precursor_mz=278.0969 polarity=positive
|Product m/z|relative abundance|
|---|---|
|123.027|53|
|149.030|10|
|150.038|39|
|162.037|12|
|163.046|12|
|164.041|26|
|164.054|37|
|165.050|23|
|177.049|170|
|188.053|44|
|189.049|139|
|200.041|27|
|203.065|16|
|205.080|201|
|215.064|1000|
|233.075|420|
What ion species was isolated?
[M+H]+
Formulas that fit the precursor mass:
C11H20NO3PS (-1.9 ppm), C13H15N3O2S (+4.1 ppm), C12H17ClFNO3 (+5.5 ppm); 33 CHNOPSFCl formulas within 10 ppm
Composition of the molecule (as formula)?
C13H15N3O2S
Note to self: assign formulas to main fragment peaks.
233.075 C12H13N2OS+; 215.064 C12H11N2S+; 205.080 C11H13N2S+
Report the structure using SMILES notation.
Cc1cccc2nc(N3CC(O)CC3C(N)=O)sc12
Instrument:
Bruker timsTOF Pro 2
Which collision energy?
40 eV
Collision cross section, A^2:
159.5
